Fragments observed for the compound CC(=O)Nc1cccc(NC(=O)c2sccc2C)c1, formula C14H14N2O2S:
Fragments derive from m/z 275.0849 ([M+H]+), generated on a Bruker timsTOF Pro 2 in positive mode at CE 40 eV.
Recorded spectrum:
92.0499: 3 | 97.0112: 8 | 99.0268: 4 | 125.0061: 100 | 134.0605: 3 | 135.0562: 6
Ion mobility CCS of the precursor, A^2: 160.5
